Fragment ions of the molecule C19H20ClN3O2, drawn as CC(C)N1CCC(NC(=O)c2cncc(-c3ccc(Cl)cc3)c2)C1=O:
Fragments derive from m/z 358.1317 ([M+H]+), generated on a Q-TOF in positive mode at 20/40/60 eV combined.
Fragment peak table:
strong [above 30% of base peak]: 188.0269 / 216.0227 / 340.1226 / 358.1323 | medium [5-30%]: 84.0457 / 126.0923 / 153.0582 / 259.0640
CCS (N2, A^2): 198.2
